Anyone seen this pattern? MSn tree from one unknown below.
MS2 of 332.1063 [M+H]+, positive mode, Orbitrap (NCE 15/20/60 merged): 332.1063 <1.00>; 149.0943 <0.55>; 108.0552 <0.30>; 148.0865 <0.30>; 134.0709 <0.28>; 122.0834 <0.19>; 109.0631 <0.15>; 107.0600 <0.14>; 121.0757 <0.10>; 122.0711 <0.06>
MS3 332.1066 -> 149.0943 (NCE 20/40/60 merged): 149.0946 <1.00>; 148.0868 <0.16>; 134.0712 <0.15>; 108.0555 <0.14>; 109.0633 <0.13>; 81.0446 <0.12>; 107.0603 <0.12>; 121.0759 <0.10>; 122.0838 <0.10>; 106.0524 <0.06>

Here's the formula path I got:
C16H18N3O3S+ -(C8H7O3S)-> C8H11N3+
Formula	C16H17N3O3S
Smiles	O=S(=O)(Nc1cnc(CC2CC2)nc1)c1ccc2c(c1)COC2
